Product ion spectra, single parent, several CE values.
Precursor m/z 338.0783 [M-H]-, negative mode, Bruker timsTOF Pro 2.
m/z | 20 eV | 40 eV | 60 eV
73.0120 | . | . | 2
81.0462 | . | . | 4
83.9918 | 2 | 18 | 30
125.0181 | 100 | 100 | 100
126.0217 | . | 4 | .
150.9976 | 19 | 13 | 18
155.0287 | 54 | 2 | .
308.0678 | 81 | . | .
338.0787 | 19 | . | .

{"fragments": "308.0678 C14H12F2N3OS-; 155.0287 C6H7N2OS-; 150.9976 C6H3N2OS-; 125.0181 C5H5N2S-; 83.9918 C3H2NS-", "formula": "C15H15F2N3O2S", "smiles": "O=C(NCCc1cc(F)ccc1F)Nc1nc2c(s1)COCC2", "name": "1-[2-(2,5-difluorophenyl)ethyl]-3-{4H,6H,7H-pyrano[4,3-d][1,3]thiazol-2-yl}urea"}
